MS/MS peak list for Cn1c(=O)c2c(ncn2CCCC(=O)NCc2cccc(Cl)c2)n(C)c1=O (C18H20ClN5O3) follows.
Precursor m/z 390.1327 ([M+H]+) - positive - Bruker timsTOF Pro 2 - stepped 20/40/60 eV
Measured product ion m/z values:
89.0389 37 C7H5+
125.0157 979 C7H6Cl+
137.0716 45
164.0814 24
192.0767 161 C9H10N3O2+
210.0688 999 C11H13ClNO+
249.0978 56 C11H13N4O3+
390.1326 70 C18H21ClN5O3+
